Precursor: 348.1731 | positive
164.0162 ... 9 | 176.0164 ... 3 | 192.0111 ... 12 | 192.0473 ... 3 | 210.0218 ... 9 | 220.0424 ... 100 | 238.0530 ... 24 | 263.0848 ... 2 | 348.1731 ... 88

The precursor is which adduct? [M+H]+. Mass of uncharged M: 347.1667. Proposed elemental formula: C18H25N3O2S. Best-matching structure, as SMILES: CCn1ccc2sc(C)c(C(=O)N3CCN(C(C)C)CC3)c2c1=O. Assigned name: 5-ETHYL-2-METHYL-3-[4-(PROPAN-2-YL)PIPERAZINE-1-CARBONYL]-4H,5H-THIENO[3,2-C]PYRIDIN-4-ONE. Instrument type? Orbitrap ID-X. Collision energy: stepped or merged NCE 20/45/60.
